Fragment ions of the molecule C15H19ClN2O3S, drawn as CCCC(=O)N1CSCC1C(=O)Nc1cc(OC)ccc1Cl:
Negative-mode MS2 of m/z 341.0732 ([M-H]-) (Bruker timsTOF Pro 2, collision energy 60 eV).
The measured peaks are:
ABUNDANT | 140.999,156.022
LESS ABUNDANT | 105.022
LOW ABUNDANCE | 112.078,84.975
Collision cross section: 178.5
